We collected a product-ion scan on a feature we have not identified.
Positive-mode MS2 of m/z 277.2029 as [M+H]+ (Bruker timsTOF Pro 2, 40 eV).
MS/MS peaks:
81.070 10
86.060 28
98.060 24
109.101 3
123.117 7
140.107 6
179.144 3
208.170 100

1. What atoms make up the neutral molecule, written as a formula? C15H24N4O
2. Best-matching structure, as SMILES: CC1(C)CN(C(=O)CCCn2cncn2)C2CCCC21
